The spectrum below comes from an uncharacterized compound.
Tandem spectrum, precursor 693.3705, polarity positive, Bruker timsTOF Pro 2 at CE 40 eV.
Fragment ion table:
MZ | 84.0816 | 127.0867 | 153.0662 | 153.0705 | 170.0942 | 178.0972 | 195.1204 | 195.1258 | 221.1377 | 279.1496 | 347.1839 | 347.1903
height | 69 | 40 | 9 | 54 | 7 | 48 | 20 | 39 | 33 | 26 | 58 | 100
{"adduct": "[2M+H]+", "diagnostic_ions": "84.0816 = tetrahydropyridinium (piperidine type)", "formula": "C18H23FN4O2", "rdbe": "9", "smiles": "COc1cccc(F)c1C(C)NC(=O)N1CCCCC1c1cn[nH]c1", "name": "N-[1-(2-fluoro-6-methoxyphenyl)ethyl]-2-(1H-pyrazol-4-yl)piperidine-1-carboxamide"}
